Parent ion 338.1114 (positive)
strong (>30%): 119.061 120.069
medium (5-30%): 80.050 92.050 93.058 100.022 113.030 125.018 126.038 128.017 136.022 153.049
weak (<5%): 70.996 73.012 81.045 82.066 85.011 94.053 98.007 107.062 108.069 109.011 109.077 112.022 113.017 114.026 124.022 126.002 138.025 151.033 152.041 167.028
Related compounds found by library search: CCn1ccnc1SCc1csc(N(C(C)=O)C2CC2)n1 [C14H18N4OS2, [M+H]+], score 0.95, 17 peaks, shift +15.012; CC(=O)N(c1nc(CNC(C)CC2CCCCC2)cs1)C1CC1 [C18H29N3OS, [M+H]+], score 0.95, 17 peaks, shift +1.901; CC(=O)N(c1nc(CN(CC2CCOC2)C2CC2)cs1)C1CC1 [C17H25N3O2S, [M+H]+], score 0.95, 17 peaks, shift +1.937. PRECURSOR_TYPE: [M+H]+. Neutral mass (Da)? 337.1031. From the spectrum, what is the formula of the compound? C14H19N5OS2. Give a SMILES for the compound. CC(=O)N(c1nc(CSc2nncn2C(C)C)cs1)C1CC1. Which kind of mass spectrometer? Bruker timsTOF Pro 2. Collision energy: 60 eV. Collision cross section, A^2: 174.5.
